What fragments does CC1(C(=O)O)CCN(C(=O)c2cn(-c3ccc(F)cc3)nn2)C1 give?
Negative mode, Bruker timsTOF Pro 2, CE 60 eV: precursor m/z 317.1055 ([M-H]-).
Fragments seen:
(128.0718 100) C6H10NO2-;(134.0419 26);(110.0416 11);(161.0506 6);(68.9962 4) C3HO2-;(162.0336 3);(141.0462 3)
Collision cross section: 181.2
